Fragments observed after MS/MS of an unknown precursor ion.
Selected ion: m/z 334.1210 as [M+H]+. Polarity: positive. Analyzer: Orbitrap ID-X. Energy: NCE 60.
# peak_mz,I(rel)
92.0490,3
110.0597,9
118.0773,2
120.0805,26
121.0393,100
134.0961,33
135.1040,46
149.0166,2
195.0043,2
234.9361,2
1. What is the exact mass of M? 333.1147
2. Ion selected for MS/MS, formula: C16H20N3O3S+
3. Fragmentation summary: 135.1040 C9H13N+, 134.0961 C9H12N+, 121.0393 C6H5N2O+, 120.0805 C8H10N+
4. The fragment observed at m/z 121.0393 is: C6H5N2O+
5. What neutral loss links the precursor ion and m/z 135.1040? C7H7N2O3S
6. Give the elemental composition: C16H19N3O3S
7. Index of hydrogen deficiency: 9
8. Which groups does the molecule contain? amide; aniline nitrogen; sulfonamide; benzene ring; pyridine
9. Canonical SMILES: O=S(C)(=O)N(CC(=O)Nc1cccnc1)c1cc(C)ccc1C
